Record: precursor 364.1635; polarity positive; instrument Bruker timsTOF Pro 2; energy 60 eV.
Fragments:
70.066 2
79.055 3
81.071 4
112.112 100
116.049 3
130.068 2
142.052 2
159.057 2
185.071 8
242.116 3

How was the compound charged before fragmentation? [M+Na]+. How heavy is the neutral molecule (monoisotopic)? 341.1739. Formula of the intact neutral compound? C19H23N3O3. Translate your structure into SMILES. Cc1nn(-c2ccccc2)cc1C(=O)N(C)C1(C(=O)O)CCCCC1.
